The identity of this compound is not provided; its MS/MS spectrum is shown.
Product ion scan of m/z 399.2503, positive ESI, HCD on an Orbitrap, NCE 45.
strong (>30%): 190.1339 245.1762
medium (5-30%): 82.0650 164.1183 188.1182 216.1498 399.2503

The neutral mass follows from [M+H]+ as 399.2503 - 1.0073 = 398.2430 Da.
25 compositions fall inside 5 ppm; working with C21H30N6O2 (0.0 ppm; RDBE 10).
Taking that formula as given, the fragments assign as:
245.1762 C14H21N4+, loss of C7H10N2O2
216.1498 C13H18N3+, loss of C8H13N3O2
190.1339 C11H16N3+, loss of C10H15N3O2
188.1182 C11H14N3+, loss of C10H17N3O2
164.1183 C9H14N3+, loss of C12H17N3O2
82.0650 C5H8N+, loss of C16H23N5O2
Portions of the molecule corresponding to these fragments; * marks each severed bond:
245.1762 *CN1CCN(c2nc(C3CC3)nc(C)c2C)CC1
216.1498 *CCN(CC*)c1nc(C2CC2)nc(C)c1C
164.1183 *N(*)c1nc(C2CC2)nc(C)c1C
Assigned: 2-cyclopropyl-4,5-dimethyl-6-(4-{[5-(oxan-4-yl)-1,3,4-oxadiazol-2-yl]methyl}piperazin-1-yl)pyrimidine / C21H30N6O2 / Cc1nc(C2CC2)nc(N2CCN(Cc3nnc(C4CCOCC4)o3)CC2)c1C
